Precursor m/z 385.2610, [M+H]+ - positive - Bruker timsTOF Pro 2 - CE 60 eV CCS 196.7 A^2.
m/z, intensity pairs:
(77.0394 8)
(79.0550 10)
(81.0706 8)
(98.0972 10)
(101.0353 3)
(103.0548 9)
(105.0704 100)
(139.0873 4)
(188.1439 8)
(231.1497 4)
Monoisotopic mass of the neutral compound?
384.2525
State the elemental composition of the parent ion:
C22H33N4O2+
Assign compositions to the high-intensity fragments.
105.0704 C8H9+; 98.0972 C6H12N+; 79.0550 C6H7+
Any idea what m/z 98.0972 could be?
C6H12N+
If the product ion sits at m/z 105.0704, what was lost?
C14H24N4O2
Fingerprint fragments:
77.0394 = phenyl
Based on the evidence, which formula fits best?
C22H32N4O2
Rings/DBs:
9
Q: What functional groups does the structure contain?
lactam, tertiary amine, urea, benzene ring, piperidine, piperazine
Compound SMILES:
O=C1CN(C(=O)NC2CCN(CCc3ccccc3)CC2)C2CCCCC2N1
